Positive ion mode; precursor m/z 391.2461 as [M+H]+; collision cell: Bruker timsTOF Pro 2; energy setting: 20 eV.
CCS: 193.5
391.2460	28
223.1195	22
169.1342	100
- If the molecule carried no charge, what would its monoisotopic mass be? 390.2379
- Formula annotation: C19H30N6O3
- Exercise: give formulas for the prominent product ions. 223.1195 C10H15N4O2+, 169.1342 C9H17N2O+
- SMILES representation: CCN1CCC(CNC(=O)N2CC(N3CC(c4nc(C)no4)CC3=O)C2)CC1
